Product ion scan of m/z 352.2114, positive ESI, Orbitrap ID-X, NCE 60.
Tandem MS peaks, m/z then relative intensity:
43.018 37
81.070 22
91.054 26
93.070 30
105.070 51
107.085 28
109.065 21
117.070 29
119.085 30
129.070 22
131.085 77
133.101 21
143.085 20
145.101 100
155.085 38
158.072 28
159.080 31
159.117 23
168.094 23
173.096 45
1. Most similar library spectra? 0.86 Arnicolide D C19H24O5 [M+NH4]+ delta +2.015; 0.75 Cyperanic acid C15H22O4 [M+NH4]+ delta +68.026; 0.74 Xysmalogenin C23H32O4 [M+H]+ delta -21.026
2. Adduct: [M+NH4]+
3. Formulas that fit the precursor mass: C17H28F2O2S (-0.7 ppm), C19H26O5 (-1.3 ppm), C20H27FOS (+2.7 ppm), C10H20F2N10O (-4.2 ppm); 16 CHNOPSFCl formulas within 5 ppm
4. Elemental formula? C19H26O5
